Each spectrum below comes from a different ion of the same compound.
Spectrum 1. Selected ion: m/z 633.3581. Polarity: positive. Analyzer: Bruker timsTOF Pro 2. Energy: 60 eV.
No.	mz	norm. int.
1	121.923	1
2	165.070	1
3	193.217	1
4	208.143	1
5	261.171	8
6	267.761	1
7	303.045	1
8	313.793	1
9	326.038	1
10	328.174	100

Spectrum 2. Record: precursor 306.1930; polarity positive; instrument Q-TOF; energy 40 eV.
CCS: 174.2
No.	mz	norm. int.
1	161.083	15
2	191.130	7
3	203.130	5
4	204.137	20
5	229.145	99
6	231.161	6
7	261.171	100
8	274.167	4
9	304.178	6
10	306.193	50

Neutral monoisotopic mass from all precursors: 305.1844 from 633.3581 as [2M+Na]+; 305.1857 from 306.1930 as [M+H]+.
Question: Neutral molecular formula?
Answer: C15H23N5O2
Question: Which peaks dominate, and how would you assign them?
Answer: from the [M+H]+ precursor, 261.171 C14H21N4O+; 231.161 C13H19N4+; 229.145 C13H17N4+; 191.130 C10H15N4+; 161.083 C8H9N4+
Question: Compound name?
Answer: (2S,4S)-4-methoxy-1-[6-(piperidin-1-yl)pyrimidin-4-yl]pyrrolidine-2-carboxamide
Question: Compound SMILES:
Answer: COC1CC(C(N)=O)N(c2cc(N3CCCCC3)ncn2)C1
